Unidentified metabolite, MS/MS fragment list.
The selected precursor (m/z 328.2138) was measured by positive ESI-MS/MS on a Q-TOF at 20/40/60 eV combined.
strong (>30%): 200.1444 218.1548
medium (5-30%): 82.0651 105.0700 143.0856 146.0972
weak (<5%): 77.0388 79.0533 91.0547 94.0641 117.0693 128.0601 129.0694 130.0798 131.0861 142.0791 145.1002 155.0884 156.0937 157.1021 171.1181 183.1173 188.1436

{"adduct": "[M+H]+", "formula": "C18H25N5O", "smiles": "Cc1cccc(CC2(O)CCN(Cc3nnnn3C3CC3)CC2)c1"}
